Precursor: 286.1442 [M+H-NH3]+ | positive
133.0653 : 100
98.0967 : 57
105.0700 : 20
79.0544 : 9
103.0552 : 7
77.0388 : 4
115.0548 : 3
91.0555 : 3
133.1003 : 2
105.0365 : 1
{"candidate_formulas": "C10H22N8OS (-0.8 ppm), C17H22N2O3 (+1.4 ppm), C12H23ClN6O (+4.3 ppm); 21 CHNOPSFCl formulas within 10 ppm", "formula": "C17H22N2O3", "diagnostic_ions": "91.0555 = benzyl/tropylium, 77.0388 = phenyl", "smiles": "CC1CCN(C(=O)Cc2ccc3c(c2)CCO3)C(C(N)=O)C1", "name": "1-[2-(2,3-dihydro-1-benzofuran-5-yl)acetyl]-4-methylpiperidine-2-carboxamide", "instrument": "Bruker timsTOF Pro 2", "collision_energy": "60 eV", "ccs": "174.4"}
